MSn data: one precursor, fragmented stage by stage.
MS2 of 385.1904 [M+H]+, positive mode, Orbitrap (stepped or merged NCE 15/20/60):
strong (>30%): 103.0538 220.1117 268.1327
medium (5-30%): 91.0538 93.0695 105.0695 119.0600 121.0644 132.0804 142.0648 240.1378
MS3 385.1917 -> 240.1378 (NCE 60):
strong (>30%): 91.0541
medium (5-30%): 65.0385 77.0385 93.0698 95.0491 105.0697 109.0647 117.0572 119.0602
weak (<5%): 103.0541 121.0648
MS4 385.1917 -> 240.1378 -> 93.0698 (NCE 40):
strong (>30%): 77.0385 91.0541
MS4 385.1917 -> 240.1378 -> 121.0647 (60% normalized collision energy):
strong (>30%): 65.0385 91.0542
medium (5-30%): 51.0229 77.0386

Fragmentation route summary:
C25H25N2O2+ -(C9H7NO)-> C16H18NO+ -(C9H9NO)-> C7H9+
C25H25N2O2+ -(C9H7NO)-> C16H18NO+ -(C8H9N)-> C8H9O+
Chemical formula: C25H24N2O2
Structure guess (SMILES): Cc1ccc(OCC(=O)NCC(c2ccccc2)c2c[nH]c3ccccc23)cc1
